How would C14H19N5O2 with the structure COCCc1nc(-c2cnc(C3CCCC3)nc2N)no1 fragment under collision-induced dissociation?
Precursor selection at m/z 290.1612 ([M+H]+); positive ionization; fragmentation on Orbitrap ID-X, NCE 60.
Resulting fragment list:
**abundant (over 30%)** 189.114, 204.125, 205.109
**less abundant (5 to 30%)** 69.070, 123.055, 136.062, 148.062, 149.070, 162.077, 230.104, 258.135
**low abundance (up to 5%)** 45.033, 55.018, 55.029, 109.051, 147.067, 174.078, 175.085, 203.117, 216.125
